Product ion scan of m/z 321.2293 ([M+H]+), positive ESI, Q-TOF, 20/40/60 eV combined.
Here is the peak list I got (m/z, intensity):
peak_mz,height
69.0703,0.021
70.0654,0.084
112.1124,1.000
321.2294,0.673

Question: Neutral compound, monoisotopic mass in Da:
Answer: 320.2212
Question: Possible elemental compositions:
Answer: C17H28N4O2 (+2.5 ppm), C15H33N2O3P (-2.7 ppm), C17H36OS2 (+4.0 ppm), C12H29ClN8 (+5.2 ppm), C12H26F2N8 (-8.8 ppm); 11 CHNOPSFCl formulas within 10 ppm
Question: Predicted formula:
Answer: C17H28N4O2
Question: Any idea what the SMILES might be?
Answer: CC1CCN(CC(=O)N2CC(CO)C(c3cnn(C)c3)C2)CC1
